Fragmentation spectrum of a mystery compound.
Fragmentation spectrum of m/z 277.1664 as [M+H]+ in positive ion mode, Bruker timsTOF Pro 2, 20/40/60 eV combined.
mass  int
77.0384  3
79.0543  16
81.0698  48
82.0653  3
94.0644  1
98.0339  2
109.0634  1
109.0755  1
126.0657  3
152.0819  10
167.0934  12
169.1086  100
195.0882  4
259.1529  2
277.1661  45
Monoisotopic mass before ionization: 276.1586. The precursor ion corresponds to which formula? C14H21N4O2+. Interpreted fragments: 169.1086 C7H13N4O+, 81.0698 C6H9+, 79.0543 C6H7+. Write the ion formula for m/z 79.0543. C6H7+. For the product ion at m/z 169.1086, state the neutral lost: C7H8O. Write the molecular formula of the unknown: C14H20N4O2. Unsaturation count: 7. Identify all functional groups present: amide; piperidine. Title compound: 5-{1-[(1R,3r,5S)-bicyclo[3.1.0]hexane-3-carbonyl]piperidin-4-yl}-2,3-dihydro-1H-1,2,4-triazol-3-one. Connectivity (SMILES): O=C(C1CC2CC2C1)N1CCC(c2nc(=O)[nH][nH]2)CC1.
